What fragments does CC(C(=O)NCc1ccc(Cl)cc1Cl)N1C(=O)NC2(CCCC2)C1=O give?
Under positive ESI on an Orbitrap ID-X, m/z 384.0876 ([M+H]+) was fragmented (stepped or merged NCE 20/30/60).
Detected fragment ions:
44.0494 20 C2H6N+
67.0540 8 C5H7+
70.0286 6 C3H4NO+
84.0805 18 C5H10N+
110.0598 10 C6H8NO+
110.0962 4 C7H12N+
153.1021 22 C8H13N2O+
158.9761 57 C7H5Cl2+
176.0029 6 C7H8Cl2N+
181.0971 100 C9H13N2O2+
209.0921 20 C10H13N2O3+
384.0869 7 C17H20Cl2N3O3+
